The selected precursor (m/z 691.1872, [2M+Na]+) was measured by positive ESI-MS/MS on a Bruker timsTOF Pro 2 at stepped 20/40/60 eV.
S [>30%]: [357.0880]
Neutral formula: C16H18N2O4S
Peak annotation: 357.0880 C16H18N2NaO4S+
